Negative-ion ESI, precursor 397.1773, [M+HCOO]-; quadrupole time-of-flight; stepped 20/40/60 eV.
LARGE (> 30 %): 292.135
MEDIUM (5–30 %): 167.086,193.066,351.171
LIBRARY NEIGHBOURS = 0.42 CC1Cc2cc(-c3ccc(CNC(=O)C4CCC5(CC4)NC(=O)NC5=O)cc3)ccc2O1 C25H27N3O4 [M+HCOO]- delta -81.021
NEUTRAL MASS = 352.1787
CANDIDATE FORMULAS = C14H24N8OS (-0.8 ppm), C21H24N2O3 (+1.1 ppm), C16H25ClN6O (+3.6 ppm), C15H26F2N2O5 (-5.3 ppm), C19H21FN6 (-5.9 ppm); 48 CHNOPSFCl formulas within 10 ppm
FORMULA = C21H24N2O3
FRAGMENTS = 351.171 C21H23N2O3-, 292.135 C19H18NO2-, 193.066 C14H9O-, 167.086 C13H11-
SMILES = NC(=O)CC1(O)CCCN(C(=O)Cc2ccc(-c3ccccc3)cc2)C1
